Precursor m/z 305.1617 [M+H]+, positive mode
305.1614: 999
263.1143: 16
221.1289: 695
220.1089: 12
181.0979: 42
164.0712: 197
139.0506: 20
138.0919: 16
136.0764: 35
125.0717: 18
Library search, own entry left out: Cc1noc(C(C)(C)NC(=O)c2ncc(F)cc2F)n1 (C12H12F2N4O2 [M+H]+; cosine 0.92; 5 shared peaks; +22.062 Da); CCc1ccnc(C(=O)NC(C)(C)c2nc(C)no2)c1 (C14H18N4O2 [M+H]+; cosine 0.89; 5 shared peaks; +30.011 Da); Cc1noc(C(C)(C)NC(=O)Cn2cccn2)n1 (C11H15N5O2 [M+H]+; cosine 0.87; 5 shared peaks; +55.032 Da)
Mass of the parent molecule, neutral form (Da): 304.1535
Which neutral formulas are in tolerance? C7H22ClFN8O2 (+2.0 ppm), C15H20N4O3 (+2.9 ppm), C14H25ClN2O3 (-3.1 ppm), C9H22F2N4O5 (-4.6 ppm), C12H24N4O3S (-8.2 ppm); 21 CHNOPSFCl formulas within 10 ppm
Chemical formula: C15H20N4O3
Putative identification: 2-(cyclopropylmethyl)-4-methyl-N-[2-(3-methyl-1,2,4-oxadiazol-5-yl)propan-2-yl]-1,3-oxazole-5-carboxamide
What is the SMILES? Cc1noc(C(C)(C)NC(=O)c2oc(CC3CC3)nc2C)n1
Instrument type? Bruker timsTOF Pro 2
Which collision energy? 20 eV
CCS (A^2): 181.8
